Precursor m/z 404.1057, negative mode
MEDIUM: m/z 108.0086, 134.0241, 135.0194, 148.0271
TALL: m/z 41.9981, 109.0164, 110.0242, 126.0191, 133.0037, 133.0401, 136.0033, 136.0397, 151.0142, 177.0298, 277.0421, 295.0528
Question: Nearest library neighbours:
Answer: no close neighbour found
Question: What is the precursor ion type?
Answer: [M-H]-
Question: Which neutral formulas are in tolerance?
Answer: C13H19N5O10 (-0.5 ppm), C19H17F2N3O5 (-1.6 ppm), C18H23F3NO2PS (-2.3 ppm), C25H15N3O3 (+4.0 ppm), C13H21FN7O3PS (-4.6 ppm); 87 CHNOPSFCl formulas within 5 ppm
Question: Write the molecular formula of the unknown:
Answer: C19H17F2N3O5
Question: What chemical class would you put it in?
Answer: Pyridinecarboxylic acids and derivatives
Question: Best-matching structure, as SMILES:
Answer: CC1COC2Cn3cc(C(=O)NCc4ccc(F)cc4F)c(=O)c(O)c3C(=O)N12
Question: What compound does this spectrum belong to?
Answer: Cabotegravir
Question: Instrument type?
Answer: Orbitrap ID-X
Question: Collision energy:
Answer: NCE 60
